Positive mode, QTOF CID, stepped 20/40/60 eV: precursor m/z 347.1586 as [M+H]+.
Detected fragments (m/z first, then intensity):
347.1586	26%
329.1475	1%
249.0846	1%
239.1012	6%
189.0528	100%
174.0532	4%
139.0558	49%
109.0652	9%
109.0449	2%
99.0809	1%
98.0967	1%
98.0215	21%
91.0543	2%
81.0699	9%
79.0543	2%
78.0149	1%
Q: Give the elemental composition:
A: C16H21F3N2O3
Q: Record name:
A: 1-[(1r,4r)-4-hydroxycyclohexyl]-3-[2,2,2-trifluoro-1-(4-methoxyphenyl)ethyl]urea
Q: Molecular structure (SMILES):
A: COc1ccc(C(NC(=O)NC2CCC(O)CC2)C(F)(F)F)cc1
